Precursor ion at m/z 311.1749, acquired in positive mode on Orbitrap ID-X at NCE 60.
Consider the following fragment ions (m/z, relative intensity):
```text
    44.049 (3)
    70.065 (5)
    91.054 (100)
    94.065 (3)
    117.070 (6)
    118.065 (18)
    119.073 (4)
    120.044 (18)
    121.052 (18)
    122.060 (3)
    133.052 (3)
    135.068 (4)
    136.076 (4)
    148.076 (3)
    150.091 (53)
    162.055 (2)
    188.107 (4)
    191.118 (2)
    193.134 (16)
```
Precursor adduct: [M+H]+. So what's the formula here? C19H22N2O2. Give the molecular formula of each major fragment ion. 150.091 C9H12NO+; 121.052 C7H7NO+; 120.044 C7H6NO+; 118.065 C8H8N+; 91.054 C7H7+. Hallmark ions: 91.054 = benzyl/tropylium. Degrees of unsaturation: 10. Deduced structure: COc1ccccc1N1CCN(C(=O)Cc2ccccc2)CC1. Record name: PTGR2-IN-1.
